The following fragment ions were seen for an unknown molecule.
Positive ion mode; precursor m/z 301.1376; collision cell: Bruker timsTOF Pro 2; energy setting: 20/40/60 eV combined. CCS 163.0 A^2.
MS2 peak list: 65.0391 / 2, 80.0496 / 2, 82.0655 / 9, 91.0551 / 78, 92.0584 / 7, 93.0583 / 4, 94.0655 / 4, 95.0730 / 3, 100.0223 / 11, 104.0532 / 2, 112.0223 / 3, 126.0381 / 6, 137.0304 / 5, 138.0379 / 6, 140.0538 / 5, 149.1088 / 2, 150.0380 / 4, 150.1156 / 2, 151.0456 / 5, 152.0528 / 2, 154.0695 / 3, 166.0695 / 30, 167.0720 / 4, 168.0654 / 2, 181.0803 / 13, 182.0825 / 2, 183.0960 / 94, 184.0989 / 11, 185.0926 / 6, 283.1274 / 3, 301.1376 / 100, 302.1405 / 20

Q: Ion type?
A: [M+H]+
Q: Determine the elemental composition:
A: C17H20N2OS
Q: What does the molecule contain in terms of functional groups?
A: amide; benzene ring; piperidine; thiazole
Q: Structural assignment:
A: Cc1csc(C2CCN(C(=O)Cc3ccccc3)CC2)n1
